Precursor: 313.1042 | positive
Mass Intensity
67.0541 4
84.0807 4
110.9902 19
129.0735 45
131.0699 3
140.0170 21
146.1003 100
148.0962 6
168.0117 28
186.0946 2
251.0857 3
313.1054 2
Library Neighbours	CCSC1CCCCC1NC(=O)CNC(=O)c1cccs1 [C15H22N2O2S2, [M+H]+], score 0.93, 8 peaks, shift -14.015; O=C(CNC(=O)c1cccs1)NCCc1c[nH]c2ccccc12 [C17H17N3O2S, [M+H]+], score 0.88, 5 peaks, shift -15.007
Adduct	[M+H]+
Formula	C14H20N2O2S2
Fragments	168.0117 C7H6NO2S+; 146.1003 C7H16NS+; 140.0170 C6H6NOS+; 129.0735 C7H13S+; 110.9902 C5H3OS+; 84.0807 C5H10N+; 67.0541 C5H7+
Rdbe	6
Smiles	CCSC1CCCC1NC(=O)CNC(=O)c1cccs1
Instrument	Bruker timsTOF Pro 2
Collision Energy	20 eV
Ccs	176.1
